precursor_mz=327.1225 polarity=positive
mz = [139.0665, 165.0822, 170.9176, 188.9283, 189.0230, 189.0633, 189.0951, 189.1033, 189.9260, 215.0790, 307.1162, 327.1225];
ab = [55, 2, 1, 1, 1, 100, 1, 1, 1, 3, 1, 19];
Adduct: [M+H]+
Candidate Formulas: C19H18O5 (-0.6 ppm), C15H14F4N4 (-0.7 ppm), C13H27O3PS2 (+4.0 ppm); 31 CHNOPSFCl formulas within 5 ppm
Formula: C15H14F4N4
Precursor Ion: C15H15F4N4+
Rdbe: 9
Smiles: Fc1ccc(N2CCN(c3ccc(C(F)(F)F)cn3)CC2)nc1
Name: 1-(5-fluoropyridin-2-yl)-4-[5-(trifluoromethyl)pyridin-2-yl]piperazine
Instrument: Orbitrap ID-X
Collision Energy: 30% (normalized)
